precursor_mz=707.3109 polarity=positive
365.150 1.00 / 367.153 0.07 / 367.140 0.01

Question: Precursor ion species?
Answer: [2M+Na]+
Question: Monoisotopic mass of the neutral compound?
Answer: 342.1613
Question: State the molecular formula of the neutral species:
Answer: C16H26N2O4S
Question: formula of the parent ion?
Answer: C32H52N4NaO8S2+
Question: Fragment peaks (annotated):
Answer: 365.150 C16H26N2NaO4S+
Question: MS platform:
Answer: Bruker timsTOF Pro 2
Question: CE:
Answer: 20/40/60 eV combined
Question: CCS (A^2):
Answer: 269.5
